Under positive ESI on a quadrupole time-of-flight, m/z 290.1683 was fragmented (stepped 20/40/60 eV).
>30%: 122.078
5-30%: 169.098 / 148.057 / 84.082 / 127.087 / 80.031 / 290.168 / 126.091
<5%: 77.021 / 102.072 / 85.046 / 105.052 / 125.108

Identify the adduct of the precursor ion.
[M+H]+
Formulas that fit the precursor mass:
C16H23N3S (-0.8 ppm), C13H21F2N3O2 (+2.9 ppm), C16H20FN3O (+6.9 ppm), C12H23N3O5 (-9.5 ppm), C8H19F4N7 (-9.6 ppm); 12 CHNOPSFCl formulas within 10 ppm
State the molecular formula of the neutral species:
C13H21F2N3O2
Which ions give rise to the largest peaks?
169.098 C8H13N2O2+, 148.057 C6H8F2NO+, 122.078 C5H10F2N+
Neutral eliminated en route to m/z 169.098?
C5H9F2N
Functional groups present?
amide; urea; piperidine; pyrrolidine
Please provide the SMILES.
CC(=O)N1CCC(NC(=O)N2CCCC2C(F)F)CC1
Library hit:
(2S)-N-(1-acetylpiperidin-4-yl)-2-(difluoromethyl)pyrrolidine-1-carboxamide
